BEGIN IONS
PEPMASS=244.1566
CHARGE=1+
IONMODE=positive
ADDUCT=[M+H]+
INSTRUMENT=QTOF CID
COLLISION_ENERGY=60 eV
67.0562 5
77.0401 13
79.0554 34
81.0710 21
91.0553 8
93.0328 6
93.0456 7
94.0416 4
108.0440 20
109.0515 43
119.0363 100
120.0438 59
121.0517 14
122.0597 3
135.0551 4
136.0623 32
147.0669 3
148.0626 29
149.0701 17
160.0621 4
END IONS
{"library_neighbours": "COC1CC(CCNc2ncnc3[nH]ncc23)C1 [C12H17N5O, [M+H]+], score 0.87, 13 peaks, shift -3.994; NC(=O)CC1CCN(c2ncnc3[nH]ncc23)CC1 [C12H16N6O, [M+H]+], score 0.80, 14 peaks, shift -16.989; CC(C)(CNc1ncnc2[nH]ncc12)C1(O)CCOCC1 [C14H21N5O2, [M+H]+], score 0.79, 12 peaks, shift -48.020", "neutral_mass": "243.1484", "candidate_formulas": "C12H22ClN3 (-3.7 ppm), C13H17N5 (+3.8 ppm), C12H21NO4 (+9.3 ppm); 5 CHNOPSFCl formulas within 10 ppm", "formula": "C13H17N5", "fragments": "149.0701 C6H7N5+; 148.0626 C6H6N5+; 136.0623 C5H6N5+; 121.0517 C5H5N4+; 120.0438 C5H4N4+; 119.0363 C5H3N4+; 81.0710 C6H9+; 79.0554 C6H7+", "smiles": "C1CCC2C1CCCN2c1ncnc2[nH]ncc12", "name": "1-{1H-pyrazolo[3,4-d]pyrimidin-4-yl}-octahydro-1H-cyclopenta[b]pyridine"}
